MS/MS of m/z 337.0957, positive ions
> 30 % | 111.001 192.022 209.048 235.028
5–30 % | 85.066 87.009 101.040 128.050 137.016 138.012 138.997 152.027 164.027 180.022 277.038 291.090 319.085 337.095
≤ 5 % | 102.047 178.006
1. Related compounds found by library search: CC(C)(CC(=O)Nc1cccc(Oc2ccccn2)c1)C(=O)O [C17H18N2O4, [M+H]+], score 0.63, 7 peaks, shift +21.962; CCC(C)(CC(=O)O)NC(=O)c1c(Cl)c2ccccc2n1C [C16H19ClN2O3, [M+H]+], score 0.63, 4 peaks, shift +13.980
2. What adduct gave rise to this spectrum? [M+H]+
3. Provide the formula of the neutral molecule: C16H17ClN2O4
4. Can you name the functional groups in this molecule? carboxylic acid, amide, benzene ring, aryl chloride
5. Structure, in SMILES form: CC(C)C(C(=O)O)C(=O)NCc1cc(-c2ccc(Cl)cc2)no1
6. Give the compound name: 2-({[3-(4-chlorophenyl)-1,2-oxazol-5-yl]methyl}carbamoyl)-3-methylbutanoic acid
7. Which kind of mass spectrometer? Bruker timsTOF Pro 2
8. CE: 20/40/60 eV combined
9. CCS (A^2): 184.8
